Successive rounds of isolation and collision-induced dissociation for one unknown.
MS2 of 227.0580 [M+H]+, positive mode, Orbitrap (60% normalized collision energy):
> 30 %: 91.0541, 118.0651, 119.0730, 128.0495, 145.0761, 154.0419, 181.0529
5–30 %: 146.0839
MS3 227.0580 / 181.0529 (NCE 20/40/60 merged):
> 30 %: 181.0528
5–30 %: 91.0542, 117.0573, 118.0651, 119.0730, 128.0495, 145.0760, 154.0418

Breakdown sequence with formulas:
C10H12ClN2O2+, minus CH2O2 gives C9H10ClN2+
1. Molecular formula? C10H11ClN2O2
2. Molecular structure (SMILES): O=C(O)c1ccc(Cl)c(N2CCCC2)n1
